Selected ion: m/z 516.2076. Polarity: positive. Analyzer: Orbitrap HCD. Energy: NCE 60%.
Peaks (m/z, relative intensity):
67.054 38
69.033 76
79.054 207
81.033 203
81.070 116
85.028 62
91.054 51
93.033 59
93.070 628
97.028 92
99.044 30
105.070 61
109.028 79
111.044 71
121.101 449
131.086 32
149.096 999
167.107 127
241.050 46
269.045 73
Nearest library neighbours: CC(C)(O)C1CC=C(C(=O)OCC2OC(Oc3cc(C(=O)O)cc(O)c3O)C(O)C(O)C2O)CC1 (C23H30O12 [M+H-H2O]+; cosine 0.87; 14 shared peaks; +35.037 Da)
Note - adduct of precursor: [M+NH4]+
Neutral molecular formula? C23H30O12
To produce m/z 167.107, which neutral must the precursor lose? C13H19NO10
Class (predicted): Saccharolipids
Elucidated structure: CC(C)(O)C1CC=C(C(=O)OCC2OC(Oc3c(O)cc(C(=O)O)cc3O)C(O)C(O)C2O)CC1
Most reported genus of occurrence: Eucalyptus
